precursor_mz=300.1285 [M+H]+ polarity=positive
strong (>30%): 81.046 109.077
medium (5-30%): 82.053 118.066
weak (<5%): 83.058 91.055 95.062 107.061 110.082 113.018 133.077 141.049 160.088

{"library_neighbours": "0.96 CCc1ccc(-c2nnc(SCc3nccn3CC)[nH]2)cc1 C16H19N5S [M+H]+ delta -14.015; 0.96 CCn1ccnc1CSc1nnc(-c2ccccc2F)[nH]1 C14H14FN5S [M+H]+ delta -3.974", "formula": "C15H17N5S", "precursor_ion": "C15H18N5S+", "fragments": "160.088 C9H10N3+, 113.018 C4H5N2S+, 109.077 C6H9N2+, 91.055 C7H7+, 82.053 C4H6N2+, 81.046 C4H5N2+", "groups": "thioether, benzene ring, imidazole", "smiles": "CCn1ccnc1CSc1nnc(-c2ccc(C)cc2)[nH]1", "instrument": "Bruker timsTOF Pro 2", "collision_energy": "60 eV", "ccs": "172.9"}
